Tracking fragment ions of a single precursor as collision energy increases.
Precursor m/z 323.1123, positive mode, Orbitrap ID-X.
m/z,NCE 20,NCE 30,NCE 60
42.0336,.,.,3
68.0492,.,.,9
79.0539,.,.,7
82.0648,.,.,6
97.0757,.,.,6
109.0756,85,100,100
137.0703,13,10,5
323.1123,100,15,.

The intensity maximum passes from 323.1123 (C12H15F4N4O2+) at low energy to 109.0756 (C6H9N2+) at high energy.
Adduct: [M+H]+
Fragments: 137.0703 C7H9N2O+; 109.0756 C6H9N2+
Formula: C12H14F4N4O2
Smiles: Cc1cc(C)n(CC(=O)N2N=C(C(F)F)CC2(O)C(F)F)n1
